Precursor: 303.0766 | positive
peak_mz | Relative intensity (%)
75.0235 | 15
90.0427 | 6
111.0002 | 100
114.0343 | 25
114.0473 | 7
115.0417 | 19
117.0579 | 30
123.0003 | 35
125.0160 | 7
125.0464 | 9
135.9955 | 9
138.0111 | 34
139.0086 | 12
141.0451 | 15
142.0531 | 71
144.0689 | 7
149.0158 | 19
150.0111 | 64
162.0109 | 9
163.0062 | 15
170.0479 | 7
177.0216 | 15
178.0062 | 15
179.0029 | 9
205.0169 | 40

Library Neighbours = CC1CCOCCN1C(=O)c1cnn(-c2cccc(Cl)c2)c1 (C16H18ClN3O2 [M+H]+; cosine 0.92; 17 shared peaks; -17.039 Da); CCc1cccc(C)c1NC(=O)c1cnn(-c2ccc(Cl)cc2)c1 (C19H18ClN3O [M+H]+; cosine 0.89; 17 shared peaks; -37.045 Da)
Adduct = [M+H]+
Neutral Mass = 302.0683
Formula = C13H11ClN6O
Smiles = c1cc(-n2cc(C(=O)Nc3ncn(C)n3)cn2)ccc1Cl
Instrument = Bruker timsTOF Pro 2
Collision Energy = 60 eV
